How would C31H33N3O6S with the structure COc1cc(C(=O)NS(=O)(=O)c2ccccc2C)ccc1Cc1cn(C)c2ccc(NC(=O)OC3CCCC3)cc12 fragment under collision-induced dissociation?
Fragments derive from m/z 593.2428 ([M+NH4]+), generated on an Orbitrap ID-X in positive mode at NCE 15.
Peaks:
* 355.128   100.0
* 423.191   13.8
* 464.163   22.0 [C25H26N3O4S+]
